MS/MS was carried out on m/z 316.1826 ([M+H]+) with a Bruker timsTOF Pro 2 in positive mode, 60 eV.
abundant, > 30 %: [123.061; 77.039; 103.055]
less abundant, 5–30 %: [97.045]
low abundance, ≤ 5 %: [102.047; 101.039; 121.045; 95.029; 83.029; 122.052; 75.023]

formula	C18H22FN3O
smiles	Cc1ccc(F)c(Cn2nc(C)c(C3CCCC(=O)N3)c2C)c1
